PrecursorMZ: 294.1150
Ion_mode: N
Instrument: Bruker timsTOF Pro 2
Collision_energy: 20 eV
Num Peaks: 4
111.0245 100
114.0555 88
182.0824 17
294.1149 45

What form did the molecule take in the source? [M-H]-. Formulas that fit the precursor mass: C15H18FNO4 (+1.0 ppm), C16H14FN5 (-3.5 ppm), C15H21NO3S (-6.6 ppm), C15H19ClFN3 (-9.7 ppm); 27 CHNOPSFCl formulas within 10 ppm. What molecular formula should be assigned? C15H18FNO4. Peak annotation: 182.0824 C9H12NO3-, 114.0555 C5H8NO2-. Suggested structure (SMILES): O=C(O)C1CCCN1C(=O)CCCOc1ccccc1F. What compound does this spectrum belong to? 1-[4-(2-fluorophenoxy)butanoyl]pyrrolidine-2-carboxylic acid.
